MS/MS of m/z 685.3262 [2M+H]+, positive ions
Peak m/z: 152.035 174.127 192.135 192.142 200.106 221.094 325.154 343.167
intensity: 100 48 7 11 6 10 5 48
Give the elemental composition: C19H22N2O4
Annotated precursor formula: C38H45N4O8+
Please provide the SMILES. COc1cc(=O)[nH]cc1C(=O)N1CCCC(CO)(c2ccccc2)C1
Instrument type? Bruker timsTOF Pro 2
Collision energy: 60 eV
CCS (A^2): 258.5
